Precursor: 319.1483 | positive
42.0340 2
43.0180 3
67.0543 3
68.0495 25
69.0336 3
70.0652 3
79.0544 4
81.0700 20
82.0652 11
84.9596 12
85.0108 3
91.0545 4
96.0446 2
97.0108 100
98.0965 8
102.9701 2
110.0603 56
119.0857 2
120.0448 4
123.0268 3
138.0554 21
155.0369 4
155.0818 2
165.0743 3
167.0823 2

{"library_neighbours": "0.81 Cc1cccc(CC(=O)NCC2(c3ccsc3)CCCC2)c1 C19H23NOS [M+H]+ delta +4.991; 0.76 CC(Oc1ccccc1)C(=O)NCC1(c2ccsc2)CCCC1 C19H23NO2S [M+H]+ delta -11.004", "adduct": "[M+H]+", "formula": "C17H22N2O2S", "fragments": "138.0554 C7H8NO2+, 110.0603 C6H8NO+, 97.0108 C5H5S+, 81.0700 C6H9+, 68.0495 C4H6N+", "groups": "amide; thiophene", "smiles": "Cc1noc(C)c1CC(=O)NCC1(c2cccs2)CCCC1", "instrument": "Orbitrap ID-X", "collision_energy": "60% (normalized)"}
